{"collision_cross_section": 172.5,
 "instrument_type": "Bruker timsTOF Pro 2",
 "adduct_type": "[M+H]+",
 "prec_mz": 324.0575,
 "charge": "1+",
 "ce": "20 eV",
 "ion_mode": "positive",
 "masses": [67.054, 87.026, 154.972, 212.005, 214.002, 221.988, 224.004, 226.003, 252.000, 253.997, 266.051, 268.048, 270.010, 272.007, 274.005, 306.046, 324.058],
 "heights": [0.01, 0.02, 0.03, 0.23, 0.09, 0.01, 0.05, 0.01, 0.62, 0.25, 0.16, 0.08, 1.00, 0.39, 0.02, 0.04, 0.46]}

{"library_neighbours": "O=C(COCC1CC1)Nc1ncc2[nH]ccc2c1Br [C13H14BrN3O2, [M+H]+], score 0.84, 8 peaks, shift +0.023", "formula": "C14H14ClN3O2S", "precursor_ion": "C14H15ClN3O2S+", "fragments": "306.046 C14H13ClN3OS+; 270.010 C10H9ClN3O2S+; 266.051 C12H13ClN3S+; 252.000 C10H7ClN3OS+; 224.004 C9H7ClN3S+; 212.005 C8H7ClN3S+", "smiles": "O=C(COCC1CC1)Nc1nsc(-c2ccccc2Cl)n1"}
